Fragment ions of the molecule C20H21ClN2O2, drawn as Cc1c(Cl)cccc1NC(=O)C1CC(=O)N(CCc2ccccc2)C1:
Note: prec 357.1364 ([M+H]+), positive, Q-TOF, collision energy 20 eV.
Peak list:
intense (> 30 %) | 134.0969 [C9H12N+] / 357.1372 [C20H22ClN2O2+]
moderate (5–30 %) | 105.0703 [C8H9+] / 188.1073 [C12H14NO+] / 216.1024 [C13H14NO2+]
faint (≤ 5 %) | 224.0485
CCS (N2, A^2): 185.4
